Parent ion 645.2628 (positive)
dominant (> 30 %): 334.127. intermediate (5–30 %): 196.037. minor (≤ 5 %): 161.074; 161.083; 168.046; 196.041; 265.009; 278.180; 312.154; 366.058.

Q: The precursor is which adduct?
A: [2M+Na]+
Q: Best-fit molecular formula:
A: C16H17N5O2
Q: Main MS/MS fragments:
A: 334.127 C16H17N5NaO2+, 196.037 C10H7NNaO2+
Q: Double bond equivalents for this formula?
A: 11
Q: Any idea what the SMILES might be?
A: Cn1c(NC(=O)CN2Cc3ccccc3C2=O)nnc1C1CC1
Q: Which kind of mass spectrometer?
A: Bruker timsTOF Pro 2
Q: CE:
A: 40 eV
Q: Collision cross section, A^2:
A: 251.4
